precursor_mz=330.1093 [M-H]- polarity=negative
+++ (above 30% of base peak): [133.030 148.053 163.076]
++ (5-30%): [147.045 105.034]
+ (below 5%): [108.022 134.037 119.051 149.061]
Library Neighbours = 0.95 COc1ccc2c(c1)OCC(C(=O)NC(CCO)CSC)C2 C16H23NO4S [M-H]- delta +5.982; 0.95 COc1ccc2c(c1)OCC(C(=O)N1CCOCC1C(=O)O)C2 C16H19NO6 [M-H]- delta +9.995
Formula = C16H17N3O5
Fragments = 163.076 C10H11O2-, 148.053 C7H6N3O-, 133.030 C8H5O2-
Smiles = COc1ccc2c(c1)OCC(C(=O)Nc1ccn(CC(=O)O)n1)C2
Name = 2-[3-(7-methoxy-3,4-dihydro-2H-1-benzopyran-3-amido)-1H-pyrazol-1-yl]acetic acid
Instrument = Bruker timsTOF Pro 2
Collision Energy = 60 eV
Ccs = 187.4
